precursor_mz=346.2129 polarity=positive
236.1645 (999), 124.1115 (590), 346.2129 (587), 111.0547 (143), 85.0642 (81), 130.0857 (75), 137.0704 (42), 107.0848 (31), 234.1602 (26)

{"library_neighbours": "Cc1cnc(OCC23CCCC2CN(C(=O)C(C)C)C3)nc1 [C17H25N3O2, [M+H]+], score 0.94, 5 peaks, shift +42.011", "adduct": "[M+H]+", "neutral_mass": "345.2052", "formula": "C19H27N3O3", "fragments": "236.1645 C14H22NO2+; 137.0704 C7H9N2O+; 130.0857 C6H12NO2+; 124.1115 C8H14N+; 111.0547 C5H7N2O+; 107.0848 C8H11+; 85.0642 C5H9O+", "smiles": "Cc1cnc(OCC23CCCC2CN(C(=O)C2CCCCO2)C3)nc1", "instrument": "Orbitrap ID-X", "collision_energy": "NCE 20%"}
